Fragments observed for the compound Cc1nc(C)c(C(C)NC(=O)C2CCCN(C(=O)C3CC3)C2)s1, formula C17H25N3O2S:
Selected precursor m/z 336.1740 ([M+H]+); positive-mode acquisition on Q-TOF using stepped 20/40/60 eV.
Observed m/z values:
tall (> 30 %): 140.0534 [C7H10NS+]. medium (5–30 %): 99.0266, 180.1026 [C10H14NO2+], 197.1290 [C10H17N2O2+], 114.0553, 86.0601 [C4H8NO+], 142.0501, 84.0808 [C5H10N+]. short (≤ 5 %): 112.0759 [C6H10NO+], 152.1073 [C9H14NO+], 336.1747 [C17H26N3O2S+], 65.0386 [C5H5+], 223.1444 [C12H19N2O2+], 186.0765, 221.0921.
